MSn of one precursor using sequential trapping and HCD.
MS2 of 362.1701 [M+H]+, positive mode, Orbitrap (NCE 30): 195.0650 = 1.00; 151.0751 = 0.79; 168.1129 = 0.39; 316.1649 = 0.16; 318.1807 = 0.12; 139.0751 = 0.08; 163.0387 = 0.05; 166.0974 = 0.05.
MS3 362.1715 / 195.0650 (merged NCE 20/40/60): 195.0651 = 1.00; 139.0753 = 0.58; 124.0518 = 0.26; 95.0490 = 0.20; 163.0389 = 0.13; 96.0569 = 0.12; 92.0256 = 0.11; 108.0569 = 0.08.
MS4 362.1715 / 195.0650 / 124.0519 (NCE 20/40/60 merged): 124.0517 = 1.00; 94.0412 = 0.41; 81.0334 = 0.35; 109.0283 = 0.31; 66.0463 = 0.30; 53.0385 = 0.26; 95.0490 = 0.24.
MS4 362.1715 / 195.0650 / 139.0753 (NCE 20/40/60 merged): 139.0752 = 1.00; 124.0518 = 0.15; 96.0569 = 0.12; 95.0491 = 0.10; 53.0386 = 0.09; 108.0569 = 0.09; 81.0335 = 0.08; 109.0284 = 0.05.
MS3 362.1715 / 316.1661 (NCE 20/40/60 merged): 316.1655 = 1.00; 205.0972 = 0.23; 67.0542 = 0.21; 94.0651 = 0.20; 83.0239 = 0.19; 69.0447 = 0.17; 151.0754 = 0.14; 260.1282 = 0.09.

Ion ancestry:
C18H24N3O5+, minus C8H13N3O gives C10H11O4+, minus C3H3O2 gives C7H8O2+
C18H24N3O5+, minus C8H13N3O gives C10H11O4+, minus C2O2 gives C8H11O2+
C18H24N3O5+, minus CH2O2 gives C17H22N3O3+
Q: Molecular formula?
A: C18H23N3O5
Q: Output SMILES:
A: COc1cc(OC)cc(C(C(=O)O)N2CCCC(c3nc(C)no3)C2)c1
Q: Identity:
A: 2-(3,5-dimethoxyphenyl)-2-[3-(3-methyl-1,2,4-oxadiazol-5-yl)piperidin-1-yl]acetic acid
